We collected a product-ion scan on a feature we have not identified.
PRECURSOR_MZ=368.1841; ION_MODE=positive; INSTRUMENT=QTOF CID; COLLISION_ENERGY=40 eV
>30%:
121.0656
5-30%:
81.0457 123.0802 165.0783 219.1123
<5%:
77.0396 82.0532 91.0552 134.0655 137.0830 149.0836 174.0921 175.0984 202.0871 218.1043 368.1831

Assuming [M+H]+, subtracting the adduct gives 368.1841 - 1.0073 = 367.1768 Da for the neutral.
Accurate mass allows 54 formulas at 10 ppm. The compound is C18H21N7O2 (+3.1 ppm, 12 rings plus double bonds).
My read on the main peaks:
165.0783 C7H9N4O+, loss of C11H13N3O
149.0836 C7H9N4+, loss of C11H13N3O2
137.0830 C6H9N4+, loss of C12H13N3O2
123.0802 C8H11O+, loss of C10H11N7O
121.0656 C8H9O+, loss of C10H13N7O; methoxybenzyl
81.0457 C4H5N2+, loss of C14H17N5O2
Suggested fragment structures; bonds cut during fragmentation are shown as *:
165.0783 *C(=O)NCc1cnc(C)nc1N
137.0830 *NCc1cnc(C)nc1N
123.0802 *Cc1ccc(OC)cc1
121.0656 *Cc1ccc(OC)cc1
Structure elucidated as c1cc(Cn2nnc(C(=O)NCc3cnc(C)nc3N)c2C)ccc1OC; its formula is C18H21N7O2.
